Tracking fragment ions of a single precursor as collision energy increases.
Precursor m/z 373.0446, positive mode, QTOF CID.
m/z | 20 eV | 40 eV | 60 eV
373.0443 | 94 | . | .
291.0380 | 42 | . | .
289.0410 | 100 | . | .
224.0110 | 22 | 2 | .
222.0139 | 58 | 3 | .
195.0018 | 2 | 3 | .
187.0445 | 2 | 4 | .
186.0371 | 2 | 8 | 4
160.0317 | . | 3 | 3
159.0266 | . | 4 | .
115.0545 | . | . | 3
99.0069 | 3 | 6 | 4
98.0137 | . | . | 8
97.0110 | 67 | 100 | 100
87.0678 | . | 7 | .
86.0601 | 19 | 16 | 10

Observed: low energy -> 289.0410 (C11H14ClN2O3S+) base peak; high energy -> 97.0110 (C5H5S+) base peak.
ADDUCT	[M+H]+
FORMULA	C15H17ClN2O3S2
SMILES	C1CN(S(=O)(=O)c2cc(NCc3cccs3)ccc2Cl)CCO1
